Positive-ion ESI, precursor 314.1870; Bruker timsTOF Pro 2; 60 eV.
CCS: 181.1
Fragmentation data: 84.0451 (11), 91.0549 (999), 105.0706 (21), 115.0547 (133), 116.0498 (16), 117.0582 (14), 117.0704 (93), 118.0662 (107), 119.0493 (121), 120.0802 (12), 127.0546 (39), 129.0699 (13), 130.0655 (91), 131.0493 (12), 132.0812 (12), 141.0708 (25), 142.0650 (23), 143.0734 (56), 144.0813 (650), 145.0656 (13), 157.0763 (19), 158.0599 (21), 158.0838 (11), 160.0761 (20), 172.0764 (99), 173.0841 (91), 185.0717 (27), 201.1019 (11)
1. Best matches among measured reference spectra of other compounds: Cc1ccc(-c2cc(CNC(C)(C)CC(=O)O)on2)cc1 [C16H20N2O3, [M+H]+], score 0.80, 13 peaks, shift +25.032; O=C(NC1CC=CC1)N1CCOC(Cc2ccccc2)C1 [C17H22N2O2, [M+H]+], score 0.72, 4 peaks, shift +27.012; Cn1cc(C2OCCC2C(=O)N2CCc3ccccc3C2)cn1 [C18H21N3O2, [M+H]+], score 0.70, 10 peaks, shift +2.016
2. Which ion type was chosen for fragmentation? [M+H]+
3. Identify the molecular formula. C18H23N3O2
4. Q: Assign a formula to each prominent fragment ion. 173.0841 C11H11NO+; 172.0764 C11H10NO+; 144.0813 C10H10N+; 143.0734 C10H9N+; 130.0655 C9H8N+; 119.0493 C8H7O+; 118.0662 C8H8N+; 91.0549 C7H7+
5. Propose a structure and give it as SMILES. Cc1ccc(-c2cc(CN(CC(N)=O)C3CCCC3)on2)cc1
